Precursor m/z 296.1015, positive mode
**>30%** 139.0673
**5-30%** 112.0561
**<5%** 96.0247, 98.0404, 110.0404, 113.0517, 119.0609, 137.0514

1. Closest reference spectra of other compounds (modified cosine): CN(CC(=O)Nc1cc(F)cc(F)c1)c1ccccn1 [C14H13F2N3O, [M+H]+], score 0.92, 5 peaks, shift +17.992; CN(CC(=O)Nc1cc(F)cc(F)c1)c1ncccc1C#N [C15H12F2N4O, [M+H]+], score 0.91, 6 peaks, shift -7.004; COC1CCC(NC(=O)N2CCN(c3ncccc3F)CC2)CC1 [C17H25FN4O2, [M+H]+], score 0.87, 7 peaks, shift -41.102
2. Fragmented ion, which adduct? [M+H]+
3. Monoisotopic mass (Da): 295.0932
4. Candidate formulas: C14H12F3N3O (+3.3 ppm), C11H13N5O5 (+8.7 ppm), C9H15F2N5O2S (+9.4 ppm); 35 CHNOPSFCl formulas within 10 ppm
5. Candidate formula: C14H12F3N3O
6. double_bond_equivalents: 9
7. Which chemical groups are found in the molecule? amide, benzene ring, pyridine, aryl fluoride
8. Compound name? N-(3,5-difluorophenyl)-2-[(3-fluoropyridin-2-yl)(methyl)amino]acetamide
9. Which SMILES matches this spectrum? Fc1cc(F)cc(NC(=O)CN(C)c2ncccc2F)c1
10. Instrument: Bruker timsTOF Pro 2
11. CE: 40 eV
12. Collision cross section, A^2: 165.2
